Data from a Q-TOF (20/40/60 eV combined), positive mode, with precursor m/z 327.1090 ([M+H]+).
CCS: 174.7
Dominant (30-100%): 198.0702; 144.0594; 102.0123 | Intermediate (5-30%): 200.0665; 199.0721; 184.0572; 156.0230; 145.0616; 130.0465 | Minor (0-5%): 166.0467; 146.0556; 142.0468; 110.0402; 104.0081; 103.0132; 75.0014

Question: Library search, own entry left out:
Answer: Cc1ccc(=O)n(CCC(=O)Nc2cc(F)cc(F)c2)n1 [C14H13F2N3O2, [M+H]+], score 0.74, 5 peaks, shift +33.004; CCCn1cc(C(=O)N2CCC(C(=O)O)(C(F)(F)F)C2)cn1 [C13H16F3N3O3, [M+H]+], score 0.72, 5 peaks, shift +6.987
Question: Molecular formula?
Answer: C14H16F2N4OS
Question: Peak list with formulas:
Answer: 198.0702 C8H12N3OS+, 184.0572 C9H8F2NO+, 156.0230 C5H6N3OS+, 144.0594 C5H10N3S+, 142.0468 C7H6F2N+, 130.0465 C6H6F2N+, 102.0123 C2H4N3S+
Question: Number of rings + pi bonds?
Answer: 8
Question: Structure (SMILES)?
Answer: CC(C)n1cnnc1SCCC(=O)Nc1cc(F)cc(F)c1
